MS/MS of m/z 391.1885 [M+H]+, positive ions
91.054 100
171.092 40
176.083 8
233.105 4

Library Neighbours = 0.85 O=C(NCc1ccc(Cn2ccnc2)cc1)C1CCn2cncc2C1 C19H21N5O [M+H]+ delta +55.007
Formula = C21H22N6O2
Fragments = 176.083 C9H10N3O+, 171.092 C11H11N2+, 91.054 C7H7+
Diagnostic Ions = 91.054 = benzyl/tropylium
Groups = amide, lactam, benzene ring, pyridine, piperazine, imidazole
Smiles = O=C1CN(c2ccnc(C(=O)NCc3ccc(Cn4ccnc4)cc3)c2)CCN1
Instrument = Bruker timsTOF Pro 2
Collision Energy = 40 eV
Ccs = 203.9
